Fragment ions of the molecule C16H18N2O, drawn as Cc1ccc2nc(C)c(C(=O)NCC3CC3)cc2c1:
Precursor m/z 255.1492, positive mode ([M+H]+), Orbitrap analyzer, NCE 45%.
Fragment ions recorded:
mass | Rel. Int.
:-: | :-:
255.1493 | 0.04
201.1021 | 0.04
186.0912 | 0.15
184.0755 | 0.47
158.0961 | 0.04
157.0883 | 0.03
156.0805 | 1.00
129.0696 | 0.09
